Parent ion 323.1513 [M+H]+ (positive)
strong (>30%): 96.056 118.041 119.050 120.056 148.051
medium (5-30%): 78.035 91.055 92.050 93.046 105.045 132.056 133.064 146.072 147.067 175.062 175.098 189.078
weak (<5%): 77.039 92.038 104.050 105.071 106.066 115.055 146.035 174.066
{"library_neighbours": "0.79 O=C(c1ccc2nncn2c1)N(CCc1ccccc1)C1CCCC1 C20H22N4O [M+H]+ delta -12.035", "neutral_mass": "322.1430", "formula": "C18H18N4O2", "smiles": "O1CCN(C(=O)c2ccc3nncn3c2)CC1(C)c1ccccc1", "instrument": "Bruker timsTOF Pro 2", "collision_energy": "60 eV"}
